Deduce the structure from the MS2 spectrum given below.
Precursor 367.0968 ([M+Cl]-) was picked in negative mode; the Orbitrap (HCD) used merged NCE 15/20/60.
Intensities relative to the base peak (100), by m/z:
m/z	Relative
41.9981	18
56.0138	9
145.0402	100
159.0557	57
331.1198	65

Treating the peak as [M+Cl]- leaves a neutral of 367.0968 - 34.9694 = 332.1274 Da.
Only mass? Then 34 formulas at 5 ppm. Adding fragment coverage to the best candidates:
C19H16N4O2 +0.2 ppm, 100%
C9H14F2N10O2 +1.4 ppm, 100%
C11H20N6O4S +2.2 ppm, 100%
Coverage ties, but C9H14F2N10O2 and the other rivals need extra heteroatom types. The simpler C19H16N4O2 is right (+0.2 ppm; RDBE 14).
Interpretation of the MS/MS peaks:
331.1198 C19H15N4O2-, loss of hydrogen chloride (ClH)
159.0557 C9H7N2O-, loss of C10H9ClN2O
145.0402 C8H5N2O-, loss of C11H11ClN2O
41.9981 CNO-, loss of C18H16ClN3O; cyanate
Top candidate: 3-cyano-N-[1-(3-phenyl-1,2,4-oxadiazol-5-yl)propan-2-yl]benzamide, C19H16N4O2, SMILES c1(C(=O)NC(C)Cc2nc(-c3ccccc3)no2)cccc(C#N)c1
